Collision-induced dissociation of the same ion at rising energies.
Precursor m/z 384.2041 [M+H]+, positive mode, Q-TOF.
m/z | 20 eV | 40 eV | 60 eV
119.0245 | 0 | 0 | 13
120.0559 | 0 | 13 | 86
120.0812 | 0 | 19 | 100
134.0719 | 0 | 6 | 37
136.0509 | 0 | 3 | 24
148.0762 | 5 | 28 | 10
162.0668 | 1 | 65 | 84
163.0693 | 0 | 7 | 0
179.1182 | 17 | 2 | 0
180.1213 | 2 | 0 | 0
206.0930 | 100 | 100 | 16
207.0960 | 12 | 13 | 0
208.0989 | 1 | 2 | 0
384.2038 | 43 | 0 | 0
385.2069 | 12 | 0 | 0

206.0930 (C10H12N3O2+) is most intense at low collision energy but is overtaken by 120.0812 (C8H10N+) at high collision energy.
Interpreted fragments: 206.0930 C10H12N3O2+; 179.1182 C10H15N2O+; 162.0668 C8H8N3O+; 148.0762 C9H10NO+; 136.0509 C6H6N3O+; 134.0719 C7H8N3+; 120.0812 C8H10N+; 120.0559 C6H6N3+
Deduce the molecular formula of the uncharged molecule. C20H25N5O3
Inferred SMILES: CNC(=O)c1ccc(CN(C)C(=O)Nc2cccnc2N2CCOCC2)cc1
